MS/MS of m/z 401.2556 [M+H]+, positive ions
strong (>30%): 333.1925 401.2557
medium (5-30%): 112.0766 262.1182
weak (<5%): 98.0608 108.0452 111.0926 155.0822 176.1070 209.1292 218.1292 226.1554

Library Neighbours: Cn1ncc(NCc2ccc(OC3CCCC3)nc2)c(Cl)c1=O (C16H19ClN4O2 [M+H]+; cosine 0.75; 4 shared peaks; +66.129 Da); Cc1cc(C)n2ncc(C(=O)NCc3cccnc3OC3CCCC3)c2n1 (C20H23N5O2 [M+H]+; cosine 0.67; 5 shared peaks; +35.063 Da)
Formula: C22H32N4O3
Precursor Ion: C22H33N4O3+
Groups: amide; urea; pyridine; piperidine; pyrrolidine
Name: N-{[6-(cyclopentyloxy)pyridin-3-yl]methyl}-1-(pyrrolidine-1-carbonyl)piperidine-4-carboxamide
Smiles: C(=O)(NCc1ccc(OC2CCCC2)nc1)C1CCN(C(=O)N2CCCC2)CC1
Instrument: Bruker timsTOF Pro 2
Collision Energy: 20 eV
Ccs: 196.0
